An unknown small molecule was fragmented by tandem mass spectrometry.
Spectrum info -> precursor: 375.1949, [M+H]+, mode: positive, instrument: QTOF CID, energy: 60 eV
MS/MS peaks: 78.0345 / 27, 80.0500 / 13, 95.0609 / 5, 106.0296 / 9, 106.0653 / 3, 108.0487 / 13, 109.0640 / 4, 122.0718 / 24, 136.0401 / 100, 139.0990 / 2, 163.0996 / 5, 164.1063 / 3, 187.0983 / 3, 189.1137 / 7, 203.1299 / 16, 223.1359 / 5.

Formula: C18H23FN6O2
Smiles: COc1ncccc1C(=O)NCC1CC(F)CN1c1ccnc(N(C)C)n1
